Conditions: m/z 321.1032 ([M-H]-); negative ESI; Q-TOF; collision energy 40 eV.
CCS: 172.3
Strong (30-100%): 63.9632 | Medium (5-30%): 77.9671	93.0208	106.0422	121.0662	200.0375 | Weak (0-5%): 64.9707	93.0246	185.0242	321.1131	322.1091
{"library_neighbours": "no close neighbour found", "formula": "C14H18N4O3S", "rdbe": "8", "smiles": "C1(NS(=O)(=O)Cc2cccc(OC)c2)CCCn2ncnc21"}
